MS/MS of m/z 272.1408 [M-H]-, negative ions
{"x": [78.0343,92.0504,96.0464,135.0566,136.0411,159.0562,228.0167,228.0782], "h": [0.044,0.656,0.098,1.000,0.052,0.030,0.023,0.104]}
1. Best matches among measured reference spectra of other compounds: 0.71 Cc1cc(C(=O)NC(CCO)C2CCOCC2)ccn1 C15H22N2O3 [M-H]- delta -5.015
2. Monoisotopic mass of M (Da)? 273.1477
3. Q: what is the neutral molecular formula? C15H19N3O2
4. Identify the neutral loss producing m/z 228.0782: C3H8
5. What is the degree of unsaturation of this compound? 8
6. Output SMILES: CCC(NC(=O)c1cncc(C)c1)c1c(C)noc1C
7. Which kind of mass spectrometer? Bruker timsTOF Pro 2
8. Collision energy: 40 eV
9. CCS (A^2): 168.9
